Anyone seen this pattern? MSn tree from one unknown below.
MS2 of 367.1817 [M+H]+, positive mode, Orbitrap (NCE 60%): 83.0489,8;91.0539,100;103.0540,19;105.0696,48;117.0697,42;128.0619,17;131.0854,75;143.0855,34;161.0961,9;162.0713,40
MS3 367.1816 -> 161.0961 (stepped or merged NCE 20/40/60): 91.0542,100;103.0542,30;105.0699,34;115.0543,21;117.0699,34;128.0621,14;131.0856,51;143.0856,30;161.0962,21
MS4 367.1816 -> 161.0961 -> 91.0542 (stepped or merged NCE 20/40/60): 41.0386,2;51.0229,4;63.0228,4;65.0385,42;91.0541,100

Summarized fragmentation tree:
C22H24FN2O2+ -(C11H11FN2O)-> C11H13O+ -(C4H6O)-> C7H7+
{"formula": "C22H23FN2O2", "smiles": "O=C(NCCc1c[nH]c2ccc(F)cc12)C1(c2ccccc2)CCOCC1"}
